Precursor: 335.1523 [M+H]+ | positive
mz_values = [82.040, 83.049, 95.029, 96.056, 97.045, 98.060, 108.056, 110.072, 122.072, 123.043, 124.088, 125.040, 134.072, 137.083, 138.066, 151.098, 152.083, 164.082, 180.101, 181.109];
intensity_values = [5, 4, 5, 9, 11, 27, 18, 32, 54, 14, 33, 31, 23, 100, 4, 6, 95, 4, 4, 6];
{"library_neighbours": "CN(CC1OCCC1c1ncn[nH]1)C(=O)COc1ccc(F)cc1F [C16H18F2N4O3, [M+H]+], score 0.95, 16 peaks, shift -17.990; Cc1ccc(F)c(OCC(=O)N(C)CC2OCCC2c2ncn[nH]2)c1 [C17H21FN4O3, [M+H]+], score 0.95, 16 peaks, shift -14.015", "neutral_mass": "334.1441", "formula": "C16H19FN4O3", "smiles": "CN(CC1OCCC1c1ncn[nH]1)C(=O)COc1ccccc1F", "instrument": "Bruker timsTOF Pro 2", "collision_energy": "40 eV"}
